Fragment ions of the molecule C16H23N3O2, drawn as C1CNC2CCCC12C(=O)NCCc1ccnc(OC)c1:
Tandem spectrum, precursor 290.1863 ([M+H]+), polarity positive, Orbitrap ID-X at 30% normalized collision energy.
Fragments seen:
69.070,39
86.096,7
97.064,4
102.091,8
123.055,5
128.107,7
151.086,21
158.118,23
192.113,5
194.129,100
